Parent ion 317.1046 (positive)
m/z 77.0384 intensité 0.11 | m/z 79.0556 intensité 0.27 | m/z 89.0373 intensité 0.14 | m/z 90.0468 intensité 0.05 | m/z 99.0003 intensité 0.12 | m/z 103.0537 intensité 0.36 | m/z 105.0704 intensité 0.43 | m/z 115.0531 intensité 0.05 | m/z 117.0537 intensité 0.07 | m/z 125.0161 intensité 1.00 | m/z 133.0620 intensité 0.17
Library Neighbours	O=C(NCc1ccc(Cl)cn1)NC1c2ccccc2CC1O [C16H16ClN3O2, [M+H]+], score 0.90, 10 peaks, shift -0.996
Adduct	[M+H]+
Neutral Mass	316.0979
Formula	C17H17ClN2O2
Diagnostic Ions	125.0161 = chlorobenzyl, 77.0384 = phenyl
Rdbe	10
Smiles	c12ccccc1CC(O)C2NC(=O)NCc1cccc(Cl)c1
Instrument	Bruker timsTOF Pro 2
Collision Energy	60 eV
Ccs	244.2
